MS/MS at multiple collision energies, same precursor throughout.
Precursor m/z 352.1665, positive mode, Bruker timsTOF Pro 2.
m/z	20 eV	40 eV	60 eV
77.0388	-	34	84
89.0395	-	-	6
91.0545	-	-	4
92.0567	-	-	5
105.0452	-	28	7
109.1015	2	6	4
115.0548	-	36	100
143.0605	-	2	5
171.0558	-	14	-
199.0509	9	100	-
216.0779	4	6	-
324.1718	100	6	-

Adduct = [M+H-NH3]+
Fragments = 324.1718 C19H22N3O2+; 199.0509 C11H7N2O2+; 171.0558 C10H7N2O+; 105.0452 C6H5N2+; 77.0388 C6H5+
Formula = C20H24N4O3
Smiles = CC1(C)CCC(NC(=O)c2ccc(=O)n(-c3ccccc3)n2)(C(N)=O)CC1
Name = N-(1-carbamoyl-4,4-dimethylcyclohexyl)-6-oxo-1-phenyl-1,6-dihydropyridazine-3-carboxamide
